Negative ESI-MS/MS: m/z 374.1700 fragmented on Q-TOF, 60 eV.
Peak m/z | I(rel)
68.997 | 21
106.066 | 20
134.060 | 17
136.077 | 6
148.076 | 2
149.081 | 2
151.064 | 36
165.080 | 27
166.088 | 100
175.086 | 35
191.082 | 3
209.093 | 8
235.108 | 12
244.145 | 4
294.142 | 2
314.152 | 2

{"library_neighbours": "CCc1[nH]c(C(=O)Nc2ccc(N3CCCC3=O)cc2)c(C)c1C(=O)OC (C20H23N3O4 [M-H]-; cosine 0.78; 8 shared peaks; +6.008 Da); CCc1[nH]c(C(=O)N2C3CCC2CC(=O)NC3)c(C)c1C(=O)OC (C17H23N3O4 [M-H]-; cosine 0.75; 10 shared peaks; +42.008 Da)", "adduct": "[M-H]-", "formula": "C17H24F3N3O3", "fragments": "175.086 C10H11N2O-; 166.088 C9H12NO2-; 151.064 C8H9NO2-", "smiles": "CCc1[nH]c(C(=O)N2CCCN(CC(F)(F)F)CC2)c(C)c1C(=O)OC"}
